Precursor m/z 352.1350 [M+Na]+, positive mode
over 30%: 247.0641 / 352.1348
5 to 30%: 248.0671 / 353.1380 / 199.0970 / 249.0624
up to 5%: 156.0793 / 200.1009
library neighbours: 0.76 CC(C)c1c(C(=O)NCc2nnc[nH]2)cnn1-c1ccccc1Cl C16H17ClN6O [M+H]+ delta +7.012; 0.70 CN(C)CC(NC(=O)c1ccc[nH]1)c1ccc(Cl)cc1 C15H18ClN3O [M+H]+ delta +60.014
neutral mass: 329.1449
formula: C19H23NO2S
precursor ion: C19H23NNaO2S+
fragments: 247.0641 C11H14NNaO2S+, 199.0970 C11H14NNaO+
smiles: Cc1ccc(CS(=O)CC(=O)NCCc2ccccc2C)cc1
instrument: Bruker timsTOF Pro 2
collision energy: 20/40/60 eV combined
ccs: 179.3
